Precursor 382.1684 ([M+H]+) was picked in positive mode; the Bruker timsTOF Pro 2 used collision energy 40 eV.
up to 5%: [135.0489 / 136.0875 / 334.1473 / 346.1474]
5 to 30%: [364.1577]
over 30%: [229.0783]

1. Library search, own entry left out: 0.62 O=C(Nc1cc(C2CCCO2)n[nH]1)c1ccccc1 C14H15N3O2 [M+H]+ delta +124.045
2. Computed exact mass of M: 381.1601
3. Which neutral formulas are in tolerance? C12H22ClF2N9O (+1.9 ppm), C20H20FN5O2 (+2.7 ppm), C11H27F3N5O2PS (+9.5 ppm); 80 CHNOPSFCl formulas within 10 ppm
4. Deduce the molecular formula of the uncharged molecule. C20H20FN5O2
5. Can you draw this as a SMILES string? O=C(Nc1cc(C2CCCO2)n[nH]1)c1nn(-c2cccc(F)c2)c2c1CCC2
